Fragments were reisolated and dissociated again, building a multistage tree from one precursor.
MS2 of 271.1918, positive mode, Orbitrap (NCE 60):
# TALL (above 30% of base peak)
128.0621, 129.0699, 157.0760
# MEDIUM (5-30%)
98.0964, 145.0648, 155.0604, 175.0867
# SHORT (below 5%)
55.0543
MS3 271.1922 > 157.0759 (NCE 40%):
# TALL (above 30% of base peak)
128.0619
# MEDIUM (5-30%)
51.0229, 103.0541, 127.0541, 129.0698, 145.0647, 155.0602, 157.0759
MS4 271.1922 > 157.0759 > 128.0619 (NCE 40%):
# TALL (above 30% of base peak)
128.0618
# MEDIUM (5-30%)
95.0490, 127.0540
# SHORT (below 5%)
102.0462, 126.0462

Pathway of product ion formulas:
C16H23N4+ -(C6H14N2)-> C10H9N2+ -(HN2)-> C10H8+
adduct	[M+H]+
formula	C16H22N4
smiles	CC1CC(N)CCN1Cc1cc(-c2ccccc2)n[nH]1
